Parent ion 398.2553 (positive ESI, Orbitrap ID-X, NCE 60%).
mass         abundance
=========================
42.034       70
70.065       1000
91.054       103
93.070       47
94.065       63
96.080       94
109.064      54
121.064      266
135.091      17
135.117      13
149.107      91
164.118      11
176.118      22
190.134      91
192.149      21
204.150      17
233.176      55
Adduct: [M+H]+
Formula: C22H31N5O2
Precursor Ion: C22H32N5O2+
Smiles: COc1ccccc1CNC(=O)CN1CCC(c2nc(C)n3c2CNCC3)CC1
